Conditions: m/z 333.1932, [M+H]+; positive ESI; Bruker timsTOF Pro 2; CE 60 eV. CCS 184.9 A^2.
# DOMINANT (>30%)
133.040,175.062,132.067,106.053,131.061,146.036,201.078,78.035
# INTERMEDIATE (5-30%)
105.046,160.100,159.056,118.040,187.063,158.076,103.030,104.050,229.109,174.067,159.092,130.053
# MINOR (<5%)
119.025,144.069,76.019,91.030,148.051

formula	C17H24N4O3
smiles	c1(-c2ccnc(N3CCC(OCCO)CC3)c2)nc(C(C)C)no1
